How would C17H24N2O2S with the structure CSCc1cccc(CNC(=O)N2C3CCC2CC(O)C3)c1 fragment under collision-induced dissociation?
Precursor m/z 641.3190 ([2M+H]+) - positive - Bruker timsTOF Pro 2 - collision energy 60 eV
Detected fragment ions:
strong (>30%): 128.107 [C7H14NO+] 126.092 [C7H12NO+] 110.097 [C7H12N+] 68.049 [C4H6N+]
medium (5-30%): 321.163 [C17H25N2O2S+] 273.161 [C16H21N2O2+] 154.086 [C8H12NO2+] 93.072
Ion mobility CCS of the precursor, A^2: 249.7
